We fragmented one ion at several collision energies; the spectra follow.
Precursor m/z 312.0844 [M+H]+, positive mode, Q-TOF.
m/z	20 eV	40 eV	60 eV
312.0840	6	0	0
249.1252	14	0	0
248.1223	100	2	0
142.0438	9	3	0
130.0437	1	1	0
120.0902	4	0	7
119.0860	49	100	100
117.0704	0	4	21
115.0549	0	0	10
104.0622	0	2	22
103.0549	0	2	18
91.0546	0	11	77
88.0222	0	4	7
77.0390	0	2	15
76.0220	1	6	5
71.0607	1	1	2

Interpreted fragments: 119.0860 C9H11+, 117.0704 C9H9+, 104.0622 C8H8+, 103.0549 C8H7+, 91.0546 C7H7+, 77.0390 C6H5+. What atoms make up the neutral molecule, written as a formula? C13H17N3O2S2. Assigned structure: CN(C)c1nnc(S(=O)(=O)Cc2cc(C)ccc2C)s1.
